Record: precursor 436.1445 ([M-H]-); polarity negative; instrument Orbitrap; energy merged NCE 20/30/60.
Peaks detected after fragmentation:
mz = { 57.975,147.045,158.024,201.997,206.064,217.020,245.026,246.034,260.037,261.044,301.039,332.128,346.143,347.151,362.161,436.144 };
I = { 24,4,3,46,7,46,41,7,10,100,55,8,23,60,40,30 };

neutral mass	437.1522
fragments	301.039 C13H9N4O3S-, 261.044 C11H9N4O2S-, 57.975 CNS-
formula	C22H23N5O3S
smiles	c1(OC)cccc2cc(-c3nnc(SCC(=O)Nc4ccccc4C(C)C)n3N)oc12
